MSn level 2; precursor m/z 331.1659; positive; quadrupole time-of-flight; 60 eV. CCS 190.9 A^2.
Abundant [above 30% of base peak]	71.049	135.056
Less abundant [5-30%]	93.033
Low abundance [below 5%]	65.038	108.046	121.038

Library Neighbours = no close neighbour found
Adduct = [M+H]+
Neutral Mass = 330.1580
Formula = C18H22N2O4
Fragments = 135.056 C7H7N2O+; 93.033 C6H5O+; 71.049 C4H7O+
Name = 4-[5-(oxolan-2-yl)-1,2,4-oxadiazol-3-yl]phenyl 3,3-dimethylbutanoate
Smiles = CC(C)(C)CC(=O)Oc1ccc(-c2noc(C3CCCO3)n2)cc1
